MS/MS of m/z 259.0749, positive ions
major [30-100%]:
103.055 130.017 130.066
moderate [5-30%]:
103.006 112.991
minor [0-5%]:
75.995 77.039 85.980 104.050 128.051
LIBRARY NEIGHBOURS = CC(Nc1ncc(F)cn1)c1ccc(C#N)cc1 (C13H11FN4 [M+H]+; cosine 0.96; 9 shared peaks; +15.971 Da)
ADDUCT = [M+H]+
NEUTRAL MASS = 258.0672
FORMULA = C13H11ClN4
PRECURSOR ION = C13H12ClN4+
DIAGNOSTIC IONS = 77.039 = phenyl
SMILES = CC(Nc1ncc(Cl)cn1)c1ccc(C#N)cc1
INSTRUMENT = Bruker timsTOF Pro 2
COLLISION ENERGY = 40 eV
CCS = 161.3
